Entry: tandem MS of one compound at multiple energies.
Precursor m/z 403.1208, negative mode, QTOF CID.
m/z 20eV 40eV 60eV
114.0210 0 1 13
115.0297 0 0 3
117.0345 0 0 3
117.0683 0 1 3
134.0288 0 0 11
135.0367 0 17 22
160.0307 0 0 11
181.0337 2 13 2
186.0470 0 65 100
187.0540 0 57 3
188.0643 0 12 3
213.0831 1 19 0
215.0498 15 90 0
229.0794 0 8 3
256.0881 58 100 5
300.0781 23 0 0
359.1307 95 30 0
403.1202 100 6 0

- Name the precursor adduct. [M-H]-
- Main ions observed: 359.1307 C21H16FN4O-
- What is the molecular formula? C22H17FN4O3
- Chemical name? 3-{9-fluoro-2-oxo-3-phenyl-2H-[1,2,4]triazino[2,3-c]quinazolin-6-yl}cyclopentane-1-carboxylic acid
- Compound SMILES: O=C(O)C1CCC(c2nc3cc(F)ccc3c3nc(=O)c(-c4ccccc4)nn23)C1
